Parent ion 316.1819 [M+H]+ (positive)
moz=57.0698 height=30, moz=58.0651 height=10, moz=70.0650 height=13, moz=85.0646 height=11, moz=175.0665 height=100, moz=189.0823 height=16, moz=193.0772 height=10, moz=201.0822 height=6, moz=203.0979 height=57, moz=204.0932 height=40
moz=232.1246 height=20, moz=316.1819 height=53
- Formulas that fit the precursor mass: C18H22FN3O (-0.2 ppm), C8H20F3N9O (+1.1 ppm), C10H24ClF2N7 (-1.1 ppm), C10H26FN5O3S (+1.9 ppm), C20H26ClN (-2.4 ppm); 10 CHNOPSFCl formulas within 5 ppm
- Candidate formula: C18H22FN3O
- Assigned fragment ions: 232.1246 C13H15FN3+, 204.0932 C11H11FN3+, 203.0979 C12H12FN2+, 175.0665 C10H8FN2+, 57.0698 C4H9+
- Any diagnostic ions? 57.0698 = butyl cation
- Exam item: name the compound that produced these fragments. 1-[2-(4-FLUOROPHENYL)-4H,5H,6H,7H,8H-PYRAZOLO[1,5-A][1,4]DIAZEPIN-5-YL]PENTAN-1-ONE
- Tentative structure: CCCCC(=O)N1CCCn2nc(-c3ccc(F)cc3)cc2C1
- Which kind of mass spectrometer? Orbitrap ID-X
- Which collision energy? NCE 45%
